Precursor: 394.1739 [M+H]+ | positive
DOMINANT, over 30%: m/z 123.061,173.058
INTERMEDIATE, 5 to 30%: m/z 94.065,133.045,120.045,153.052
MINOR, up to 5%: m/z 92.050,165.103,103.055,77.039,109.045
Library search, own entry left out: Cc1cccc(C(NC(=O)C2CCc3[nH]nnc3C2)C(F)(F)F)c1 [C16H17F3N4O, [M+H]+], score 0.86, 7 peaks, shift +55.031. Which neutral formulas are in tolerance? C11H24F4N7O2P (+0.3 ppm), C20H22F3N3O2 (+0.5 ppm), C10H29ClN7O5P (+2.5 ppm), C17H24ClN7O2 (-3.5 ppm); 98 CHNOPSFCl formulas within 10 ppm. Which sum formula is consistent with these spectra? C20H22F3N3O2. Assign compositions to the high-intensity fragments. 173.058 C9H8F3+; 133.045 C9H6F+; 94.065 C6H8N+. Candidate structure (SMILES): CCNC(=O)c1cccc(NC(=O)CNC(c2ccc(C)cc2)C(F)(F)F)c1. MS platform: Bruker timsTOF Pro 2. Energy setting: 60 eV. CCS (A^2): 199.2.
